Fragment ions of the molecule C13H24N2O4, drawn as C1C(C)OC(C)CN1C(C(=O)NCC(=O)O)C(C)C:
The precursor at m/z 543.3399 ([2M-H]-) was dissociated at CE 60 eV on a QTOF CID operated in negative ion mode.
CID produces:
#m/z (Th)	rel. int.	label
74.025	0.17	C2H4NO2-
112.076	0.07	C6H10NO-
141.103	0.31	C7H13N2O-
167.119	0.05	C9H15N2O-
183.150	0.05	C10H19N2O-
211.145	0.02	C11H19N2O2-
227.176	0.11	C12H23N2O2-
271.166	1.00	C13H23N2O4-
